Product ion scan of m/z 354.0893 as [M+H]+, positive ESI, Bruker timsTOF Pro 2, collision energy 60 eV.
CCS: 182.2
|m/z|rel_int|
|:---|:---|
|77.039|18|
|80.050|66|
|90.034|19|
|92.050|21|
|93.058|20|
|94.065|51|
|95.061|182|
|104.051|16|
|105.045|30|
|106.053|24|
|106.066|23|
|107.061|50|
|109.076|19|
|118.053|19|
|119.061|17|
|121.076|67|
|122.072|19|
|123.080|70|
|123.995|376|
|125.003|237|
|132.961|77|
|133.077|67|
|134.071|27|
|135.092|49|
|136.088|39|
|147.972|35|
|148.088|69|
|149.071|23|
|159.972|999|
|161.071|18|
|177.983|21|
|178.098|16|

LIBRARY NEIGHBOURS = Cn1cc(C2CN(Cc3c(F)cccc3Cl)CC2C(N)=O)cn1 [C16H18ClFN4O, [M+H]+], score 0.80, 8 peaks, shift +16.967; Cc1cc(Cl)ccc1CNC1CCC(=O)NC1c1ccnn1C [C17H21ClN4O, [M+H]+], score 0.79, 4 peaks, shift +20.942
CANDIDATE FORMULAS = C15H17Cl2N5O (+2.9 ppm), C10H16FN5O6S (+4.2 ppm), C15H14ClF2N5O (-9.8 ppm); 110 CHNOPSFCl formulas within 10 ppm
FORMULA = C15H17Cl2N5O
SMILES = Cn1cc(C2CN(Cc3ncc(Cl)cc3Cl)CC2C(N)=O)cn1
